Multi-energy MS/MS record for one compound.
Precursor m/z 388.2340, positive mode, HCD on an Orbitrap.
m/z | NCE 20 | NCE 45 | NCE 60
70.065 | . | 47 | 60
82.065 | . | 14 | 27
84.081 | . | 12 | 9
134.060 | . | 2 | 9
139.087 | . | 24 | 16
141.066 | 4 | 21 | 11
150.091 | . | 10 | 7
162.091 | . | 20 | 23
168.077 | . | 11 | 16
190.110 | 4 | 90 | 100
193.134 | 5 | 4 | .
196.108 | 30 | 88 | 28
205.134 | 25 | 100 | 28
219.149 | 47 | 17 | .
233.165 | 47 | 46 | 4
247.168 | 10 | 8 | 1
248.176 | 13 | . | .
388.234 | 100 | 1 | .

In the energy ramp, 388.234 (C20H30N5O3+) starts as the base peak and 190.110 (C11H14N2O+) ends as it.
{"adduct": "[M+H]+", "fragments": "248.176 C14H22N3O+, 233.165 C14H21N2O+, 219.149 C13H19N2O+, 205.134 C12H17N2O+, 196.108 C9H14N3O2+, 190.110 C11H14N2O+, 168.077 C7H10N3O2+, 162.091 C10H12NO+", "formula": "C20H29N5O3", "class": "Organoheterocyclic compounds > Diazinanes > Piperazines", "smiles": "COc1ccccc1N1CCN(CCCNc2cc(=O)n(C)c(=O)n2C)CC1", "name": "urapidil"}
